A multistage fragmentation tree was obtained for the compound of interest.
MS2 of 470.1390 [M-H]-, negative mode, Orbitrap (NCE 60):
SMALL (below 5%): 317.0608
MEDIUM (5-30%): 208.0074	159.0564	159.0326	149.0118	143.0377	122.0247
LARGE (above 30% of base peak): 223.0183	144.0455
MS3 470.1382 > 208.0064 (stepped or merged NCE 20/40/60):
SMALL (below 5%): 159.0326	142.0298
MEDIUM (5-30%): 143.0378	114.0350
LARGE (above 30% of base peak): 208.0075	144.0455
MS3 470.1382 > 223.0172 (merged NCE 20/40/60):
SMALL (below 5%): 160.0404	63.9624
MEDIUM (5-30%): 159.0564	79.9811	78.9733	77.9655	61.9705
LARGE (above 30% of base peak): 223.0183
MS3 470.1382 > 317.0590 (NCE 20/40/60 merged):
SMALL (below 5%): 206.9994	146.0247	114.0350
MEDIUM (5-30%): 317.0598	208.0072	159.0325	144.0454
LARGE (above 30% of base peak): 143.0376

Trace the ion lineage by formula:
C23H24N3O6S- -(C14H18N2O3)-> C9H6NO3S-
C23H24N3O6S- -(C14H17NO3)-> C9H7N2O3S-
C23H24N3O6S- -(C8H11NO2)-> C15H13N2O4S-
Which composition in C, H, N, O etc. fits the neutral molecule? C23H25N3O6S. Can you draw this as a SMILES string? COc1ccc(NC(=O)C2CCN(S(=O)(=O)c3ccc4[nH]c(=O)ccc4c3)CC2)c(OC)c1.
